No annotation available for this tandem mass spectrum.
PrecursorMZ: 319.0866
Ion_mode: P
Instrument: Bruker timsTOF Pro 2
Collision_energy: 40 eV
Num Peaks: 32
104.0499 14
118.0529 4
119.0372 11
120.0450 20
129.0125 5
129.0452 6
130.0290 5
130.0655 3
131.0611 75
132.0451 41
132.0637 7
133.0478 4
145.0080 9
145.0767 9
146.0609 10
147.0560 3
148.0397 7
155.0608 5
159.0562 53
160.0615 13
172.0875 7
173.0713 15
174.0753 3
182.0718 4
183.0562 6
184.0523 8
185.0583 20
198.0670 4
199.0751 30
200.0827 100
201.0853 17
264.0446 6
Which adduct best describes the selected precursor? [M+H]+. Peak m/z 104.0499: C7H6N+. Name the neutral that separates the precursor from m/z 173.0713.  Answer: C4H6N2O2S. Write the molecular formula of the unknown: C14H14N4O3S. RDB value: 10. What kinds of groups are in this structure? amide; aniline nitrogen; sulfonamide; benzene ring; imidazole; alkyne. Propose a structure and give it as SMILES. C#CCNC(=O)c1ccccc1NS(=O)(=O)c1cn(C)cn1.
